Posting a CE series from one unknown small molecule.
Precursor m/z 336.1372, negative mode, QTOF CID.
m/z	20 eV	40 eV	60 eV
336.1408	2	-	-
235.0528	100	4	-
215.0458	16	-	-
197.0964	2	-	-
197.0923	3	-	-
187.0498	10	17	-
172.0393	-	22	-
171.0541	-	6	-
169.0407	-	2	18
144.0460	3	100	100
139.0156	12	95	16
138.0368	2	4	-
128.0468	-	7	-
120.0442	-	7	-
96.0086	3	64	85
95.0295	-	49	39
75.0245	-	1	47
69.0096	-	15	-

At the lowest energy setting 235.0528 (C11H8FN2O3-) is the base peak; at the highest, 144.0460 (C9H6NO-) is.
Question: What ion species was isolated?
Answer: [M-H]-
Question: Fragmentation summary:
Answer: 235.0528 C11H8FN2O3-, 215.0458 C11H7N2O3-, 187.0498 C10H7N2O2-, 172.0393 C10H6NO2-, 169.0407 C10H5N2O-, 144.0460 C9H6NO-, 96.0086 C4H2NO2-, 95.0295 C6H4F-
Question: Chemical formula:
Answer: C16H20FN3O4
Question: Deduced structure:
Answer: CCOC1CN(C(=O)C(CC(N)=O)NC(=O)c2ccccc2F)C1
